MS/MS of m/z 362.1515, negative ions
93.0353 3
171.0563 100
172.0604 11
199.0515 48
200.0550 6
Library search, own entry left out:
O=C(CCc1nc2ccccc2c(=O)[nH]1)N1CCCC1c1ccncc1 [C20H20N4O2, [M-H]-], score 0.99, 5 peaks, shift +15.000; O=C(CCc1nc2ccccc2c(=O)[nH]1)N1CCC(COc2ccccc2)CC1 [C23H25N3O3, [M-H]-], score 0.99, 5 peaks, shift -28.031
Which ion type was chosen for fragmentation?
[M-H]-
Theoretical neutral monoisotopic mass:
363.1583
Top-ranked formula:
C21H21N3O3
Molecular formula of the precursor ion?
C21H20N3O3-
Major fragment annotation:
199.0515 C11H7N2O2-, 171.0563 C10H7N2O-, 93.0353 C6H5O-
Interpret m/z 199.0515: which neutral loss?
C10H13NO
Structure, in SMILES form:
O=C(CCc1nc2ccccc2c(=O)[nH]1)N1CC(COc2ccccc2)C1
Which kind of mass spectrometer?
Bruker timsTOF Pro 2
Which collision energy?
40 eV
CCS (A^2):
188.0
